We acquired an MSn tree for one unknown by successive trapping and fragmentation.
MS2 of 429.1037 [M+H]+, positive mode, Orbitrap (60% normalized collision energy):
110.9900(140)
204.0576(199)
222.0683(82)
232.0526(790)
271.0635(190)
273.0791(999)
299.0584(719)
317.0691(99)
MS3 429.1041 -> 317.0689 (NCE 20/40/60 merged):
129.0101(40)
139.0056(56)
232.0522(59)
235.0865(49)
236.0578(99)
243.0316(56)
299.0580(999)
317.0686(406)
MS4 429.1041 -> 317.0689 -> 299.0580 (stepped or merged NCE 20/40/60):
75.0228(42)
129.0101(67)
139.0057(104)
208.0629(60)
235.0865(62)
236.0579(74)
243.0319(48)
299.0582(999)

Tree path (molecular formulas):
C22H22ClN2O3S+ -(C6H8S)-> C16H14ClN2O3+ -(H2O)-> C16H12ClN2O2+
1. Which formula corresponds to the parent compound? C22H21ClN2O3S
2. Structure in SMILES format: CCOC(=O)C1=C(N)N(c2ccc(Cl)cc2)C2=C(C(=O)CCC2)C1c1cccs1
